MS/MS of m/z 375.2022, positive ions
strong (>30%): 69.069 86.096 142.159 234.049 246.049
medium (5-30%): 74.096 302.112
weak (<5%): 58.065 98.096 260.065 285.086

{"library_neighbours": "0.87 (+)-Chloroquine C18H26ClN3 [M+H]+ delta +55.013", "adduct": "[M+H]+", "candidate_formulas": "C14H26F4N4O3 (+2.2 ppm), C18H30O8 (+2.3 ppm), C20H27FN4S (+2.3 ppm); 32 CHNOPSFCl formulas within 5 ppm", "formula": "C20H27FN4S", "rdbe": "9", "groups": "tertiary amine; nitrile; thioether; benzene ring; pyridine; aryl fluoride", "smiles": "CCN(CC)CCCC(C)Nc1c(C#N)c(SC)nc2ccc(F)cc12", "instrument": "Orbitrap ID-X", "collision_energy": "45% (normalized)"}
